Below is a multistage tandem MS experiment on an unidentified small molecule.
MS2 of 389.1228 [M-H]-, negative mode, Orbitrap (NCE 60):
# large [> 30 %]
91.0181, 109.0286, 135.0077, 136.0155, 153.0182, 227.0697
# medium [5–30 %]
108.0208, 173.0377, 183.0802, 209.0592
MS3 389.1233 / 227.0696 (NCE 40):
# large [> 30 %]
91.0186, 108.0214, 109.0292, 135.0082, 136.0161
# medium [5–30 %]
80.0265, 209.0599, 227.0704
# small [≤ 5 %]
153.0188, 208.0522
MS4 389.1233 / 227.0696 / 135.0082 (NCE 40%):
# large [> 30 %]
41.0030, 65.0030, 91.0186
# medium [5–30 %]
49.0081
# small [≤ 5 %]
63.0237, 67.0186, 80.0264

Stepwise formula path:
C20H21O8-, minus C6H10O5 gives C14H11O3-, minus C7H8 gives C7H3O3-
Give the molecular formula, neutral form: C20H22O8. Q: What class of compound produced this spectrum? Stilbenes. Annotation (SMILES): O=C(Cc1ccccc1)c1ccc(OC2OC(CO)C(O)C(O)C2O)cc1O.
